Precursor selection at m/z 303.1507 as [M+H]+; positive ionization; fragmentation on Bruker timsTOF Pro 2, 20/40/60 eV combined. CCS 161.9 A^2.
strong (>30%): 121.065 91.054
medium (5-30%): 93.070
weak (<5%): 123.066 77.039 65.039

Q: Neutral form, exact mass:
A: 302.1431
Q: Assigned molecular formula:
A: C17H19FN2O2
Q: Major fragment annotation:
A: 121.065 C8H9O+, 93.070 C7H9+, 91.054 C7H7+
Q: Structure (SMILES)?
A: COc1ccccc1CNC(=O)NCCc1ccc(F)cc1
